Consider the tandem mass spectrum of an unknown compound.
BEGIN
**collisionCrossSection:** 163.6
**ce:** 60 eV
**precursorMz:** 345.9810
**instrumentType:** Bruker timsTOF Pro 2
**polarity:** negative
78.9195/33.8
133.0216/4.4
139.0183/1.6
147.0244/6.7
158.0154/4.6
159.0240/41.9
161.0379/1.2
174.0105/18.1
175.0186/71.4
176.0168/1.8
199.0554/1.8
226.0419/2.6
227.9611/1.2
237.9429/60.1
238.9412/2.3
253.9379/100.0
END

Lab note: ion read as [M-H]-, so M = 345.9810 + 1.0073 = 346.9883 Da.
Elemental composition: C12H9BrF3N3O, +0.5 ppm, RDBE 8.
Main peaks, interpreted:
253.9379 C8H2BrFN3O-, loss of C4H6F2
175.0186 C8H2FN3O-, loss of C4H6BrF2
174.0105 C8HFN3O-, loss of C4H7BrF2
158.0154 C8HFN3-, loss of C4H7BrF2O
78.9195 Br-, loss of C12H8F3N3O; bromide
The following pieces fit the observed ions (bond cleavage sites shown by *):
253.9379 *C(=O)Nc1nc2cc(Br)c(F)cc2[nH]1
175.0186 *C(=O)Nc1nc2cc(*)c(F)cc2[nH]1
174.0105 *C(=O)Nc1nc2cc(*)c(F)cc2[nH]1
The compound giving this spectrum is N-(5-bromo-6-fluoro-1H-1,3-benzodiazol-2-yl)-1-(difluoromethyl)cyclopropane-1-carboxamide, C12H9BrF3N3O, SMILES C1CC1(C(=O)Nc1nc2cc(Br)c(F)cc2[nH]1)C(F)F.
